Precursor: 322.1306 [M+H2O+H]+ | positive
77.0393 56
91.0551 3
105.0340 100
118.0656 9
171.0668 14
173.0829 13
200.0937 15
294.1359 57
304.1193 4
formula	C17H13N5O
fragments	200.0937 C10H10N5+, 105.0340 C7H5O+, 77.0393 C6H5+
groups	amide; benzene ring; pyrimidine
smiles	O=C(NCc1nc2c3ccccc3ncn2n1)c1ccccc1
instrument	Bruker timsTOF Pro 2
collision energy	20/40/60 eV combined
ccs	177.8
